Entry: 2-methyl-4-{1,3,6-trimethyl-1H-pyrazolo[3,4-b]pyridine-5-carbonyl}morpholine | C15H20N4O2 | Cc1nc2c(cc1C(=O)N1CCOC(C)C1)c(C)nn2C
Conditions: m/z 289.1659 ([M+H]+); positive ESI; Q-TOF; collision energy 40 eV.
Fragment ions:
92.050 : 8.2 "C6H6N+"
116.050 : 2.6
119.061 : 11.9
120.058 : 4.7
131.061 : 2.3 "C8H7N2+"
133.077 : 7.0
145.064 : 3.6
149.072 : 9.0
160.088 : 100.0 "C9H10N3+"
162.101 : 2.4
188.083 : 94.4 "C10H10N3O+"
190.098 : 12.8 "C10H12N3O+"
289.167 : 2.5 "C15H21N4O2+"
